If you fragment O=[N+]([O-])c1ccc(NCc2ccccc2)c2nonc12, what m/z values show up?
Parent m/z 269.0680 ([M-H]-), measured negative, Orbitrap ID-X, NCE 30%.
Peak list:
41.9984:6 45.9933:31[NO2-] 65.0144:6 77.0144:3 90.0223:3[C5H2N2-] 105.0219:8 106.0298:3 116.0254:100[C6H2N3-] 118.0410:7[C6H4N3-] 128.0506:4 148.0153:57[C6H2N3O2-] 154.0662:3 167.0614:9 178.0132:13[C6H2N4O3-] 182.0610:4 192.0564:7 205.0641:4[C13H7N3-] 206.0720:10[C13H8N3-] 209.0716:3[C13H9N2O-] 222.0668:16[C13H8N3O-]
